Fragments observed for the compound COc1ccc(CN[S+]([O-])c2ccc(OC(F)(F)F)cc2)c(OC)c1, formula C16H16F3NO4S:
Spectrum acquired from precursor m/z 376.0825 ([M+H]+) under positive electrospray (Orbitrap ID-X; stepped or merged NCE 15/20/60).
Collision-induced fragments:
Ion m/z,I
151.0751,100
121.0646,30
91.0540,10
139.0751,7
208.9880,6
78.0462,4
95.0490,3
65.0384,3
